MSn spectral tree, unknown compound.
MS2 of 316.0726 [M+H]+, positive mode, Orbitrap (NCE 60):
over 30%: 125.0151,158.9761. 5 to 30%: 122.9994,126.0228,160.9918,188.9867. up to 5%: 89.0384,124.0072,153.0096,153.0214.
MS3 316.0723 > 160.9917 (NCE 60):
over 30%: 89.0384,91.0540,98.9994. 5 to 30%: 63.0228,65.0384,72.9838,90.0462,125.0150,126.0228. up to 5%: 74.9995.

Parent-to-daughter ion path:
C12H16Cl2N5O+ -(C5H9N5O)-> C7H7Cl2+
Elemental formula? C12H15Cl2N5O. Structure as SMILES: CCCn1nnc(NCc2cc(Cl)cc(Cl)c2OC)n1.
